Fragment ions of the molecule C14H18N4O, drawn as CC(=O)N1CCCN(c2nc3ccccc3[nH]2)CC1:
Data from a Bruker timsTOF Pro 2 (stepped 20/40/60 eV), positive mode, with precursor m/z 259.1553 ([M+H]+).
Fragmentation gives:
5-30%: [119.061 / 133.065 / 134.072 / 160.088 / 217.145]
30-100%: [146.072 / 174.103 / 259.156]
